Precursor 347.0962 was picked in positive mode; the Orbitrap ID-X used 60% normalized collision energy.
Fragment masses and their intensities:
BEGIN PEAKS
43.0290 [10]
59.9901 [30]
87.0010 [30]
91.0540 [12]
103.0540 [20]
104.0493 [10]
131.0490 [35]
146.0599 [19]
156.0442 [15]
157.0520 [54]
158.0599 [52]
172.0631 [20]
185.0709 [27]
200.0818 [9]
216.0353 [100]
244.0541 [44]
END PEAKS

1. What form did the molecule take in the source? [M+H]+
2. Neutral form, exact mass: 346.0888
3. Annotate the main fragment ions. 244.0541 C12H10N3OS+; 200.0818 C11H10N3O+; 131.0490 C9H7O+; 104.0493 C7H6N+; 103.0540 C8H7+; 91.0540 C7H7+
4. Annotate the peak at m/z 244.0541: C12H10N3OS+
5. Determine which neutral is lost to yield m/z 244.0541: C7H5N
6. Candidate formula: C19H14N4OS
7. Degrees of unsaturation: 15
8. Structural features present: thioether, benzene ring, furan
9. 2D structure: Cc1c(-c2nnc3n2N=C(c2ccccc2)CS3)oc2ccccc12
